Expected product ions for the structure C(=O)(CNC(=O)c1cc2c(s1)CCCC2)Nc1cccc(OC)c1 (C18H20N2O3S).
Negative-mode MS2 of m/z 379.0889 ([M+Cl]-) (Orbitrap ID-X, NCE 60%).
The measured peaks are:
122.0605:100 41.9980:99 137.0426:63 205.0607:48
